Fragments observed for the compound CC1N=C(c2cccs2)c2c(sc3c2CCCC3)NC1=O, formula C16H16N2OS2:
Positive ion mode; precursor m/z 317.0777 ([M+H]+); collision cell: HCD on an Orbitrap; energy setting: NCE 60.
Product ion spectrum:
97.011 7 C5H5S+
110.006 23 C5H4NS+
111.026 77 C6H7S+
122.006 6 C6H4NS+
136.022 20 C7H6NS+
150.037 7 C8H8NS+
177.048 100 C9H9N2S+
178.069 20 C10H12NS+
179.064 10 C9H11N2S+
180.084 37 C10H14NS+
205.080 33 C11H13N2S+
215.077 6
228.072 8
230.010 12 C12H8NS2+
238.069 7
239.077 8
244.025 26 C13H10NS2+
255.095 10
261.052 8 C13H13N2S2+
272.057 30 C15H14NS2+
